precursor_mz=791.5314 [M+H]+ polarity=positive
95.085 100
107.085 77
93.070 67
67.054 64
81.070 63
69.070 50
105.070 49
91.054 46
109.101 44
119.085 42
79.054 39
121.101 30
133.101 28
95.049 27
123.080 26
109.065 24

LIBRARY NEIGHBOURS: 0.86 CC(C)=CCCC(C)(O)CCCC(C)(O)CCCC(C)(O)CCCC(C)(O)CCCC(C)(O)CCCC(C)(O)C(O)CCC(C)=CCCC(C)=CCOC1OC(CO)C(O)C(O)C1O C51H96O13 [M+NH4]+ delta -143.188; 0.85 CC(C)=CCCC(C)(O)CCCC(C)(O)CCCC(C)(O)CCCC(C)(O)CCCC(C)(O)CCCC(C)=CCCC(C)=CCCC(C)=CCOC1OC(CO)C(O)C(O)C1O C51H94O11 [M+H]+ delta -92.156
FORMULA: C45H74O11
NP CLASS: Polyketides; Macrolides; Oligomycins
NAME: Oligomycin A
SMILES: CCC1C=CC=CCC(C)C(O)C(C)(O)C(=O)C(C)C(O)C(C)C(=O)C(C)C(O)C(C)C=CC(=O)OC2C(C)C(CC1)OC1(CCC(C)C(CC(C)O)O1)C2C
MAIN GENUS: Streptomyces
INSTRUMENT: Orbitrap ID-X
COLLISION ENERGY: NCE 60%
